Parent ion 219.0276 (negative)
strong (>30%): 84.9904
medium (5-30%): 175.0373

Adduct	[M-H]-
Neutral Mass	220.0347
Candidate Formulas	C9H7F3O3 (+0.7 ppm), C7H9F5S (+1.7 ppm), C7H12N2O2S2 (+3.9 ppm), C12H9FOS (-4.3 ppm); 9 CHNOPSFCl formulas within 5 ppm
Formula	C9H7F3O3
Name	3-(Trifluoromethoxy)phenylacetic Acid
Smiles	O=C(O)Cc1cccc(OC(F)(F)F)c1
Instrument	Orbitrap ID-X, MSn scans merged into one pseudo-MS2
Collision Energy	stepped or merged NCE 15/20/40/60
